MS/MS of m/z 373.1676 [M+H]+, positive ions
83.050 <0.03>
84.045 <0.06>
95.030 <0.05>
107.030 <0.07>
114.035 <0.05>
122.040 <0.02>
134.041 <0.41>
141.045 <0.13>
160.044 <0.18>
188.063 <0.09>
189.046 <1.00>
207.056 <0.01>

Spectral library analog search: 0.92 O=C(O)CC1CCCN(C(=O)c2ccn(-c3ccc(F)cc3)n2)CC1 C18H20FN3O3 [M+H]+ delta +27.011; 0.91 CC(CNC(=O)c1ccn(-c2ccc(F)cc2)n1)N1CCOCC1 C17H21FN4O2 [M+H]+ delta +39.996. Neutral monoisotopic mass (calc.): 372.1598. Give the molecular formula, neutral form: C19H21FN4O3. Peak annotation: 189.046 C10H6FN2O+; 188.063 C10H7FN3+; 160.044 C9H5FN2+; 141.045 C9H5N2+; 84.045 C4H6NO+. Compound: 1-(2-fluorophenyl)-N-[1-(oxan-4-yl)-2-oxopyrrolidin-3-yl]-1H-pyrazole-3-carboxamide. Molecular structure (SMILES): c1cccc(F)c1-n1ccc(C(=O)NC2CCN(C3CCOCC3)C2=O)n1. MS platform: Bruker timsTOF Pro 2. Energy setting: 60 eV. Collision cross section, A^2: 193.7.
